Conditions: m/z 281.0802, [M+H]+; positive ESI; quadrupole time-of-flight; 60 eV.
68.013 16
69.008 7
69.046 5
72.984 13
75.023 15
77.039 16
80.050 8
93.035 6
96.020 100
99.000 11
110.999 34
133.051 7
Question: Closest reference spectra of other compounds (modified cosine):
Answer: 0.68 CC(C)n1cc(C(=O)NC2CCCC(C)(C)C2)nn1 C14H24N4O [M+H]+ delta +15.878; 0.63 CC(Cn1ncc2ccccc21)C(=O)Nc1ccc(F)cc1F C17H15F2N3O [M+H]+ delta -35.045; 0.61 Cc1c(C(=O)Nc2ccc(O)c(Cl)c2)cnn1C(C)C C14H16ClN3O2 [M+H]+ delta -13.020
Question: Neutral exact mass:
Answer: 280.0727
Question: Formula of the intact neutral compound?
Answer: C12H13ClN4O2
Question: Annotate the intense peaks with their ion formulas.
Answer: 133.051 C6H5N4+; 110.999 C6H4Cl+; 99.000 C5H4Cl+; 96.020 C3H2N3O+; 93.035 C6H5O+; 77.039 C6H5+; 75.023 C6H3+
Question: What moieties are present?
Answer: amide; benzene ring; aryl chloride
Question: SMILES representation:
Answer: CC(CNC(=O)c1c[nH]nn1)Oc1ccc(Cl)cc1
